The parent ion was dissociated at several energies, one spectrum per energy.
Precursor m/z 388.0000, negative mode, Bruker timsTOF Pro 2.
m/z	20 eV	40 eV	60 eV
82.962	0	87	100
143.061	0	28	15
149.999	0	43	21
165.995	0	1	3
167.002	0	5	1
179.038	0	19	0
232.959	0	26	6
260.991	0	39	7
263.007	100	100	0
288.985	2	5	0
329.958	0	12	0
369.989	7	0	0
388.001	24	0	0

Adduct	[M-H]-
Fragments	329.958 C11H6ClFN3O2S2-; 263.007 C9H9ClFN2O2S-; 260.991 C9H7ClFN2O2S-; 232.959 C7H3ClFN2O2S-
Formula	C14H13ClFN3O3S2
Smiles	O=C(Cc1cscn1)Nc1cc(S(=O)(=O)NC2CC2)c(Cl)cc1F
